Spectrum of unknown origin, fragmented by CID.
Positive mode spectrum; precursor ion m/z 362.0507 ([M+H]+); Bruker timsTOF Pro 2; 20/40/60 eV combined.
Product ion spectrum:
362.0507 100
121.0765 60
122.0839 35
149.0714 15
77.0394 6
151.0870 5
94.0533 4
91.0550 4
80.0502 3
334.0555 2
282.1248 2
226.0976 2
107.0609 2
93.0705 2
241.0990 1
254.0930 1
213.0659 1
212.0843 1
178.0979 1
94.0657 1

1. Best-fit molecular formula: C16H16BrN3O2
2. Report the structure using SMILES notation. CCc1nnc(C)cc1C(=O)N1CCOc2c(Br)cccc21
